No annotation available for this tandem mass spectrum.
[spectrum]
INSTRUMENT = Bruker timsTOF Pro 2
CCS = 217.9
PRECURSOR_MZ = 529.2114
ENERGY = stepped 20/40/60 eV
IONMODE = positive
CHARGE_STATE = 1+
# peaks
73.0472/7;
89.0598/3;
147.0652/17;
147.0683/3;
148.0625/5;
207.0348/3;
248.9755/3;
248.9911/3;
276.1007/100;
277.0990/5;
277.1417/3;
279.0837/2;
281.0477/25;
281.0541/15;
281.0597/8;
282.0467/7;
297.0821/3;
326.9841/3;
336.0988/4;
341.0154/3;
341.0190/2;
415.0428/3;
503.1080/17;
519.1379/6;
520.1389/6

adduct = [2M+Na]+
neutral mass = 253.1114
fragments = 276.1007 C13H16FNNaO3+, 89.0598 C4H9O2+
formula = C13H16FNO3
groups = carboxylic acid, amide, benzene ring, aryl fluoride
smiles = CC(CC(=O)O)NC(=O)C(C)c1cccc(F)c1
